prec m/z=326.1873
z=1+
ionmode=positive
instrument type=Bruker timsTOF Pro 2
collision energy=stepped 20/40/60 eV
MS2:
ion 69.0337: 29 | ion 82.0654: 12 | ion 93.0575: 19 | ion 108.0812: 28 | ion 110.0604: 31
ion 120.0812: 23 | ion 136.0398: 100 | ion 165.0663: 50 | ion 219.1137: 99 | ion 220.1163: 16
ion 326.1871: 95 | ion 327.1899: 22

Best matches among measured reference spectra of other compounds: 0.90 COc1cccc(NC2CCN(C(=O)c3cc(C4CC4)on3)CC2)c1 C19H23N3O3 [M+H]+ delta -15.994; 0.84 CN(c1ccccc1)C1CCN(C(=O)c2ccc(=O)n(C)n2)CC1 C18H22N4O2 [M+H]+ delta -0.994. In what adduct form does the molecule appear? [M+H]+. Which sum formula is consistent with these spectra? C19H23N3O2. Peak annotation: 219.1137 C12H15N2O2+, 165.0663 C8H9N2O2+, 136.0398 C7H6NO2+. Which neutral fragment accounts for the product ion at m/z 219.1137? C7H9N. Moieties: amide; aniline nitrogen; benzene ring; piperidine. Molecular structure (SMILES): CN(c1ccccc1)C1CCN(C(=O)c2cc(C3CC3)on2)CC1.
